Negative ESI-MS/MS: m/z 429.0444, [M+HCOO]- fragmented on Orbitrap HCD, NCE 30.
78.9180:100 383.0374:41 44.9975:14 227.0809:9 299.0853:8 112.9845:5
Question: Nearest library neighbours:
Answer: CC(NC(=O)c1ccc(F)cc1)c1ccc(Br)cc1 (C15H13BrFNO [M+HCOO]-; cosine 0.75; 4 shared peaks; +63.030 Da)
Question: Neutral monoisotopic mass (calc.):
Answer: 384.0473
Question: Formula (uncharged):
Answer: C19H17BrN2O2
Question: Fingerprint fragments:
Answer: 78.9180 = bromide
Question: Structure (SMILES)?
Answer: Brc1ccccc1C(=O)Nc1cc2c3c(c1)CCC(=O)N3CCC2
